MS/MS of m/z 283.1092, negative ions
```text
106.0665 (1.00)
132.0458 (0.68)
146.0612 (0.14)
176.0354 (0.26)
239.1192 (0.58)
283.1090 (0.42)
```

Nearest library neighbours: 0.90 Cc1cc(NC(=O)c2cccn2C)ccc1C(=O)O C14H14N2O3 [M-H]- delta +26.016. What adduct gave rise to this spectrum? [M-H]-. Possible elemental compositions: C16H16N2O3 (+1.4 ppm), C10H22Cl2N4O (-2.1 ppm), C8H20N4O5S (+3.6 ppm), C11H17ClN6O (+4.4 ppm), C9H13FN8O2 (+6.8 ppm); 33 CHNOPSFCl formulas within 10 ppm. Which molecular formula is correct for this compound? C16H16N2O3. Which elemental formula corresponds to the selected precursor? C16H15N2O3-. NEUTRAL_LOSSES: CO2 (carbon dioxide) to 239.1192. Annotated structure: Cc1ccc(CC(=O)Nc2ccc(C(=O)O)c(C)c2)cn1. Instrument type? Bruker timsTOF Pro 2. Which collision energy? 20/40/60 eV combined. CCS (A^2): 171.8.
